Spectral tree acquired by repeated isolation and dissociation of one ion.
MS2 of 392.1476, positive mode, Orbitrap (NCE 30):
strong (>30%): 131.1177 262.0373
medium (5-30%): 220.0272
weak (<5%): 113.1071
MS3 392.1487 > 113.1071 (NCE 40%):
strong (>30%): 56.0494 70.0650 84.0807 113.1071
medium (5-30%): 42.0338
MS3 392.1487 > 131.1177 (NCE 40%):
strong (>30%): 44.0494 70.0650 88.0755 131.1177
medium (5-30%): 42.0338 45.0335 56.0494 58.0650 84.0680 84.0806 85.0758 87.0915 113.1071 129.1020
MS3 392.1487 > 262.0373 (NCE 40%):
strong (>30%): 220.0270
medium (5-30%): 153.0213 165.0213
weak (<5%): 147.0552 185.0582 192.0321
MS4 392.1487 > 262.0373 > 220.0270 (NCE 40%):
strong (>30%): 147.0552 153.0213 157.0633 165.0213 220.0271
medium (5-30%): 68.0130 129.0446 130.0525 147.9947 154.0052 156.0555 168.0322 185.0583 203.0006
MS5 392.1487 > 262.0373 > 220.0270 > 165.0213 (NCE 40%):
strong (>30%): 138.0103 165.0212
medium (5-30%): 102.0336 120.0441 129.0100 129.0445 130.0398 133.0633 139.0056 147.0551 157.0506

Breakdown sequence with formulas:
C18H23ClN5O3+ -(C12H10ClN3O3)-> C6H13N2+
C18H23ClN5O3+ -(C12H8ClN3O2)-> C6H15N2O+
C18H23ClN5O3+ -(C6H14N2O)-> C12H9ClN3O2+ -(C2H2O)-> C10H7ClN3O+ -(C2HNO)-> C8H6ClN2+
Adduct: [M+H]+
Formula: C18H22ClN5O3
Smiles: CC(=O)Nc1c(C(=O)N2CCN(CCO)CC2)cnn1-c1ccccc1Cl
